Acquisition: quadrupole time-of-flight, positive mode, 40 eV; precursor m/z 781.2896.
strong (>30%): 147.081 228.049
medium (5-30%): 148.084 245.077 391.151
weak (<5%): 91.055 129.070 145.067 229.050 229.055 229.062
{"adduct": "[2M+H]+", "formula": "C20H23FN2O3S", "precursor_ion": "C40H47F2N4O6S2+", "smiles": "O=S1(=O)CCCN1c1ccc(CNC2CCCOc3ccccc32)cc1F"}
